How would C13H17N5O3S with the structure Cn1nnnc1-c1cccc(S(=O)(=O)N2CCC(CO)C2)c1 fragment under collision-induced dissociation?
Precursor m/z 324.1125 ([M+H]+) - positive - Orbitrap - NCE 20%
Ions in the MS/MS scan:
large, >30%: m/z 324.112, 149.071
medium, 5-30%: m/z 306.102, 281.096, 278.096, 249.069, 224.049, 195.022, 136.079, 131.060, 100.076, 84.081, 82.065
small, <5%: m/z 296.106, 263.085, 83.073
